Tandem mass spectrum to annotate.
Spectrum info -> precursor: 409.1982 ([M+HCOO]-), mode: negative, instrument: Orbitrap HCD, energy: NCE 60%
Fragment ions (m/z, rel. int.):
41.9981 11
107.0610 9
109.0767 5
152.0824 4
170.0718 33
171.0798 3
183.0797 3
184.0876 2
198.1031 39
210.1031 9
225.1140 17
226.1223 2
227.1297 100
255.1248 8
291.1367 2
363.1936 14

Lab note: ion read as [M+HCOO]-, so M = 409.1982 - 44.9982 = 364.2000 Da.
Q: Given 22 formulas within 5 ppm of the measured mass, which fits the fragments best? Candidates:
C16H29FN2O6 -2.7 ppm, 64%
C20H24N6O -3.2 ppm, 100%
C14H28F4N2O4 +4.1 ppm, 84%
C20H29FN2OS +4.2 ppm, 47%
C20H24N6O explains m/z 363.1936 as C20H23N6O-, a fragment for which C14H28F4N2O4 has no subformula.
C20H24N6O explains the most fragment signal, so it is taken as the formula (-3.2 ppm, 12 rings plus double bonds).
Explaining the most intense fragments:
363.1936 C20H23N6O-, loss of formic acid from the adduct (CH2O2)
227.1297 C13H15N4-, loss of C8H10N2O3
225.1140 C13H13N4-, loss of C8H12N2O3
210.1031 C13H12N3-, loss of C8H13N3O3
198.1031 C12H12N3-, loss of C9H13N3O3
170.0718 C10H8N3-, loss of C11H17N3O3
41.9981 CNO-, loss of C20H25N5O2; cyanate
These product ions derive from CC(C)(C(=O)N1CCC(c2nc(-c3ccccc3)n[nH]2)CC1)c1cnc[nH]1, molecular formula C20H24N6O.
